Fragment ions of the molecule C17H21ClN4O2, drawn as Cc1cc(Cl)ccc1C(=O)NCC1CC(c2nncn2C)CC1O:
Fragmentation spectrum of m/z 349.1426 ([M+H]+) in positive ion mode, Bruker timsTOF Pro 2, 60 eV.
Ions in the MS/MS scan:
{"peaks": [[162.103,3,"C9H12N3+"],[153.011,48,"C8H6ClO+"],[147.079,3],[146.072,3,"C8H8N3+"],[125.016,100,"C7H6Cl+"],[99.000,7],[89.039,11,"C7H5+"],[84.056,3,"C3H6N3+"]]}
